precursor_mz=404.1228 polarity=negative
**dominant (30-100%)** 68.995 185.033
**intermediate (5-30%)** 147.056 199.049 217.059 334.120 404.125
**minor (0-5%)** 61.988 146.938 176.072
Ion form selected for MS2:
[M-H]-
Calculate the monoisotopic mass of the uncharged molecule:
405.1300
Elemental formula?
C20H18F3N3O3
PRECURSOR_FORMULA:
C20H17F3N3O3-
What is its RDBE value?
12
What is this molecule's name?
N-[(3,4-DIHYDRO-2H-1,5-BENZODIOXEPIN-7-YL)METHYL]-2-[2-(TRIFLUOROMETHYL)-1H-1,3-BENZODIAZOL-1-YL]ACETAMIDE
Suggested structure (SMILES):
O=C(Cn1c(C(F)(F)F)nc2ccccc21)NCc1ccc2c(c1)OCCCO2
Instrument:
Orbitrap ID-X
Which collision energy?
30% (normalized)
